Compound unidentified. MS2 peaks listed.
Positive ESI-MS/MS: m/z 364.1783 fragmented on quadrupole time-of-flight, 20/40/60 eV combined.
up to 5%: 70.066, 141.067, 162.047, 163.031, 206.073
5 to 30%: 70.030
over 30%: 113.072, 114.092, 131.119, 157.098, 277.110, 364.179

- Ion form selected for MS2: [M+H]+
- Chemical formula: C17H22FN5O3
- Proposed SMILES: CC(NC(=O)NCCN1CCOCC1)c1nc(-c2cccc(F)c2)no1
